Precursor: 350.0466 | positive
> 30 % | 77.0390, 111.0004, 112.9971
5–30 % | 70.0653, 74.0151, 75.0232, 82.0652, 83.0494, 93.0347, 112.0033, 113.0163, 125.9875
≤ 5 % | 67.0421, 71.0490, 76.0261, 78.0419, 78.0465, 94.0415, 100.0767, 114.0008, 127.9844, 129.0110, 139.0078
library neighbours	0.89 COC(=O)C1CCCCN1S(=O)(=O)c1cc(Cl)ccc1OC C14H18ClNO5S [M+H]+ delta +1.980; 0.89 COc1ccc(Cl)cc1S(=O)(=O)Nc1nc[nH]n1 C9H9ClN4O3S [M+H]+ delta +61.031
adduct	[M+H]+
formula	C13H16ClNO6S
diagnostic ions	77.0390 = phenyl
smiles	COc1ccc(Cl)cc1S(=O)(=O)NC(C(=O)O)C1CCOC1
name	2-(5-chloro-2-methoxybenzenesulfonamido)-2-(oxolan-3-yl)acetic acid
instrument	Bruker timsTOF Pro 2
collision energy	60 eV
ccs	169.5
